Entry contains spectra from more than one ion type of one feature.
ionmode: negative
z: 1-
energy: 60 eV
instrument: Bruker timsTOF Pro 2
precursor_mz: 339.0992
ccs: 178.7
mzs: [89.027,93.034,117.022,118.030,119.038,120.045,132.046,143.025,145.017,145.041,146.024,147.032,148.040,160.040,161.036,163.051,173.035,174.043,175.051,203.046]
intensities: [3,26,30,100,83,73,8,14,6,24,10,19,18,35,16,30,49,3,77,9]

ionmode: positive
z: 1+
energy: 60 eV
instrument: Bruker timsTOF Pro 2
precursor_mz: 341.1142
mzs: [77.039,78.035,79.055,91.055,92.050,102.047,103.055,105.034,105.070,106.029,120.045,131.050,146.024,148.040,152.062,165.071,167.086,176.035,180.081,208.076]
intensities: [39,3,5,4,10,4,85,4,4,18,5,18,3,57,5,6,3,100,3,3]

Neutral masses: 340.1065 from 339.0992 as [M-H]-, 340.1069 from 341.1142 as [M+H]+.
Candidate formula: C18H16N2O5. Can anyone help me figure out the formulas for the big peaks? from the [M+H]+ precursor, 176.035 C9H6NO3+, 148.040 C8H6NO2+, 131.050 C9H7O+, 103.055 C8H7+, 77.039 C6H5+. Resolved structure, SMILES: O=C1COc2ccc(C(=O)NCCc3cccc(C(=O)O)c3)cc2N1.
